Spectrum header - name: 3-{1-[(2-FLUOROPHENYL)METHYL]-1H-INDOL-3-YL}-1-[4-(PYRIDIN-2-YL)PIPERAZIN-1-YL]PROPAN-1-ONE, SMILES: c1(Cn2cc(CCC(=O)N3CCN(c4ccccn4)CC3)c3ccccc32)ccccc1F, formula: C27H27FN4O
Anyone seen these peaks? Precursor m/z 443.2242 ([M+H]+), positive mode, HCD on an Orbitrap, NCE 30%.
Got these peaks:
| m/z | rel. int. |
|---|---|
| 238.103 | 100 |
| 164.118 | 65 |
| 443.224 | 13 |
| 121.076 | 7 |
| 109.045 | 6 |
| 280.114 | 5 |
